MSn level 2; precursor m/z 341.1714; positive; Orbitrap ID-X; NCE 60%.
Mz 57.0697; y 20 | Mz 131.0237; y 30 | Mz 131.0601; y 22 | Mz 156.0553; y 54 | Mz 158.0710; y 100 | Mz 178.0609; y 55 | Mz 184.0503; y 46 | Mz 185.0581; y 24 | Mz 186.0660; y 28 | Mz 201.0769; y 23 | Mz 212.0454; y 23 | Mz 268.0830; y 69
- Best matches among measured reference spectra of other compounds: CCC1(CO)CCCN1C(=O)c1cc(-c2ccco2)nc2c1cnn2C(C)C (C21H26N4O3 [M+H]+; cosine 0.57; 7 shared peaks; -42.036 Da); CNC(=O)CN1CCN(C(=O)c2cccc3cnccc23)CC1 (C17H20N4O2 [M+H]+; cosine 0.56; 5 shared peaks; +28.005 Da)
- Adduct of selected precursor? [M+H]+
- Elemental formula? C17H20N6O2
- Neutral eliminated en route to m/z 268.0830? C4H11N
- Proposed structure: N(CCCC)C(=O)c1cnn(-c2cc(-c3nc(C)no3)ccn2)c1C
- What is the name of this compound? N-BUTYL-5-METHYL-1-[4-(3-METHYL-1,2,4-OXADIAZOL-5-YL)PYRIDIN-2-YL]-1H-PYRAZOLE-4-CARBOXAMIDE
